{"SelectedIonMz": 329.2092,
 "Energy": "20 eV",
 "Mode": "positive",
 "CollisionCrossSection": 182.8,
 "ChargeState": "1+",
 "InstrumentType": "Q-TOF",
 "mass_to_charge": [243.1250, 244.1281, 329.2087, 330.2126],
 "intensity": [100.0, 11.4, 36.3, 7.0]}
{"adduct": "[M+H]+", "formula": "C17H24N6O", "fragments": "243.1250 C13H15N4O+", "smiles": "Cc1cc(C)nc(-n2cc(C(=O)N3CCNCC3)c(C(C)C)n2)n1"}
